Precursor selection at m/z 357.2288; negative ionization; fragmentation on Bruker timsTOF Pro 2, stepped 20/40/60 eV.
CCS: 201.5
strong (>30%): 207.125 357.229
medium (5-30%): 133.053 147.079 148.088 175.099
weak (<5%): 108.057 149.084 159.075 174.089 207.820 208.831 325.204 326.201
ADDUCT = [M-H]-
FORMULA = C20H30N4O2
SMILES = COC1CC(c2nc(C3CC3)n[nH]2)N(C(=O)C=C2CCC(C)(C)CC2)C1
